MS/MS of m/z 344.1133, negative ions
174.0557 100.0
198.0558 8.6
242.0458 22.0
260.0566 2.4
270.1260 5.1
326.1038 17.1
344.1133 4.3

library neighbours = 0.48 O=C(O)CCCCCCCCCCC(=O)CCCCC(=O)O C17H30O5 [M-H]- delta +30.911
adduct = [M-H]-
candidate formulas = C10H22F2N5O2PS (+1.7 ppm), C18H19NO6 (-1.9 ppm), C11H24NO9P (+5.0 ppm); 33 CHNOPSFCl formulas within 5 ppm
formula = C18H19NO6
fragments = 326.1038 C18H16NO5-; 270.1260 C17H18O3-; 242.0458 C13H8NO4-; 198.0558 C12H8NO2-; 174.0557 C10H8NO2-
smiles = CC1=C(C(=O)OCC2CCCO2)C2(O)C(=O)c3ccccc3C2(O)N1
instrument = Orbitrap ID-X
collision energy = NCE 20%
